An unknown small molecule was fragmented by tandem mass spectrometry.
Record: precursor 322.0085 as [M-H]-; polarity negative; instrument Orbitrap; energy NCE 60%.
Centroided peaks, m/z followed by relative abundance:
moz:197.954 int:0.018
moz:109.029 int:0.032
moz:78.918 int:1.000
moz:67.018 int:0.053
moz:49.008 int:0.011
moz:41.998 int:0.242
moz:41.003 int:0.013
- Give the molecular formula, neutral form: C14H14BrNO3
- Annotation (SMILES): C(CC(O)c1ccoc1)NC(=O)c1cccc(Br)c1
